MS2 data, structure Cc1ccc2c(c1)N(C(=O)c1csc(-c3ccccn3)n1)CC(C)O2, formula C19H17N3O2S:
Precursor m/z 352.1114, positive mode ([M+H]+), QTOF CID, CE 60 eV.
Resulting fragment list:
dominant: m/z 161.0176 [C8H5N2S+]
intermediate: m/z 78.0344 [C5H4N+] 105.0451 122.0064 134.0064 189.0127 [C9H5N2OS+]
minor: m/z 117.0452 129.0453 134.0609 [C8H8NO+]
CCS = 180.5
